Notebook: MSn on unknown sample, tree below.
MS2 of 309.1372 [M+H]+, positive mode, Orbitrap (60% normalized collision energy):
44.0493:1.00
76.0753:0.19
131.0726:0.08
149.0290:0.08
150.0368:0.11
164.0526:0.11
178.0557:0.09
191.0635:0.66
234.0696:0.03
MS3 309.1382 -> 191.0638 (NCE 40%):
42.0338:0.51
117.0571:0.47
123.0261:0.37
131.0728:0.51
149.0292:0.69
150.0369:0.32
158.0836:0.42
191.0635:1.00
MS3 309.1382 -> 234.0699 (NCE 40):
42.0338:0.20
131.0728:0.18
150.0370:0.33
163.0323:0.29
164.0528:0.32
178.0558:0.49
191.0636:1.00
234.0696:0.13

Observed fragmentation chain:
C14H21N4O2S+ -(C4H10N2O2)-> C10H11N2S+
C14H21N4O2S+ -(C3H9NO)-> C11H12N3OS+
Question: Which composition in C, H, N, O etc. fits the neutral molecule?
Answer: C14H20N4O2S
Question: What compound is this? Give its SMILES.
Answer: COCCNC(=O)NCCc1ccc(-c2cnn(C)c2)s1
